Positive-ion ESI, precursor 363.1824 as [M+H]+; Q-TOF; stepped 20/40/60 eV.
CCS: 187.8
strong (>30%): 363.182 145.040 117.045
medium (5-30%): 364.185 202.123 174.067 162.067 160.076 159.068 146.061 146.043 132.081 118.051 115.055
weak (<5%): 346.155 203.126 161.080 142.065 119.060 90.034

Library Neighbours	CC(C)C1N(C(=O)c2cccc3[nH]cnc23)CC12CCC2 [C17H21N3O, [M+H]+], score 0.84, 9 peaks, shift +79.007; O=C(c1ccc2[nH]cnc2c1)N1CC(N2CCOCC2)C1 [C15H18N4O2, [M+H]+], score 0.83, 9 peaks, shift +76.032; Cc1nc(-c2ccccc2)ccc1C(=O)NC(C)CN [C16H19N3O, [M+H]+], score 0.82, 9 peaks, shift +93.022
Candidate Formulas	C10H27FN6O5S (+1.0 ppm), C9H25F2N8O3P (-1.1 ppm), C21H22N4O2 (+2.3 ppm), C13H27ClN8S (-4.6 ppm), C14H27FN6S2 (+7.9 ppm); 66 CHNOPSFCl formulas within 10 ppm
Formula	C21H22N4O2
Fragments	202.123 C13H16NO+, 162.067 C8H8N3O+, 160.076 C10H10NO+, 145.040 C8H5N2O+, 117.045 C7H5N2+
Smiles	c1c(OCCC)ccc2[nH]cc(CCNC(=O)c3cncc4[nH]ccc34)c12
